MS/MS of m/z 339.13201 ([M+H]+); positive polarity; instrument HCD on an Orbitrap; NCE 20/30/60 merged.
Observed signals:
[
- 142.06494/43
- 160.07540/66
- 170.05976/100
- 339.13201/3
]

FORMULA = C17H17F3N2O2
SMILES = C1CN(C(=O)Cc2cccc3cccnc23)CCC1(O)C(F)(F)F
NAME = 1-[4-hydroxy-4-(trifluoromethyl)piperidin-1-yl]-2-(quinolin-8-yl)ethan-1-one
